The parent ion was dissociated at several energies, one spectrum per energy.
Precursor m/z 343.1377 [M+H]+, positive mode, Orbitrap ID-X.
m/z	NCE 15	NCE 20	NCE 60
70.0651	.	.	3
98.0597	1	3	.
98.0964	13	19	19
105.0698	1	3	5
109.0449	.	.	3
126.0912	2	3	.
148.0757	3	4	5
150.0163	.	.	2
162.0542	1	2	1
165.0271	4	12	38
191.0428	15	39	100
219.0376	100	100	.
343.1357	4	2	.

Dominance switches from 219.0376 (C8H6F3N2O2+) to 191.0428 (C7H6F3N2O+) across the collision energy range.
1. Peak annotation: 219.0376 C8H6F3N2O2+, 191.0428 C7H6F3N2O+, 165.0271 C5H4F3N2O+, 98.0964 C6H12N+
2. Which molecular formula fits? C15H17F3N4O2
3. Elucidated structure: C(F)(F)(F)c1ccc(=O)n(C(C)C(=O)NC2(C#N)CCCCC2)n1
